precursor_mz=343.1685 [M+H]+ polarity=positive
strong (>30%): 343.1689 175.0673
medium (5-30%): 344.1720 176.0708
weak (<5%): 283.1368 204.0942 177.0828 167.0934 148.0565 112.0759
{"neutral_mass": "342.1604", "candidate_formulas": "C17H19FN6O (+2.3 ppm), C10H27N6O3PS (+2.7 ppm), C17H27O5P (+4.7 ppm); 54 CHNOPSFCl formulas within 10 ppm", "formula": "C17H19FN6O", "fragments": "204.0942 C11H11FN3+, 175.0673 C10H8FN2+", "smiles": "COC1CN(Cc2ccnn2-c2ccc(F)cc2)CC1c1c[nH]nn1", "instrument": "Bruker timsTOF Pro 2", "collision_energy": "20 eV", "ccs": "175.7"}
